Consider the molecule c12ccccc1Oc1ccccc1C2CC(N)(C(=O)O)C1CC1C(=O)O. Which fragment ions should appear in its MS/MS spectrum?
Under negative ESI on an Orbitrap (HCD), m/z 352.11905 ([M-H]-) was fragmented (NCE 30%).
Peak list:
352.11734	15
308.12796	82
290.11743	49
288.10190	6
264.13821	4
262.12271	15
247.11165	8
236.10719	24
234.09142	10
196.07606	4
195.08084	23
181.06535	27
127.06339	5
114.05563	26
112.03995	12
96.04505	12
93.03412	100
71.01341	32
68.05013	9
59.01339	87
